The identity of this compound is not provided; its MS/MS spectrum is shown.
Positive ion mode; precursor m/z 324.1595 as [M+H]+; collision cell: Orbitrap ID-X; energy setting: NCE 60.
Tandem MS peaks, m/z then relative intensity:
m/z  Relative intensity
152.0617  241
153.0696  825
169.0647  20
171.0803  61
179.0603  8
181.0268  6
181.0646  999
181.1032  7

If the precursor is [M+H]+, then M = 324.1595 - 1.0073 = 323.1522 Da.
Of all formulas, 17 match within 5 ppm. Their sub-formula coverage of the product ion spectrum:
C11H23FN5O3P -0.1 ppm, 88%
C20H21NO3 +0.2 ppm, 99%
C10H19F2N7O3 +1.5 ppm, 88%
C13H21N7OS -1.9 ppm, 53%
Formula C20H21NO3 matches the most product ion signal (+0.2 ppm, 11 rings plus double bonds).
Breaking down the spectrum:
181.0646 C13H9O+, loss of C7H13NO2
153.0696 C12H9+, loss of C8H13NO3
152.0617 C12H8+, loss of C8H14NO3
Annotated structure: ethyl 1-([1,1'-biphenyl]-4-ylcarbonyl)-2-pyrrolidinecarboxylate (C20H21NO3), c1cccc(-c2ccc(C(=O)N3CCCC3C(=O)OCC)cc2)c1
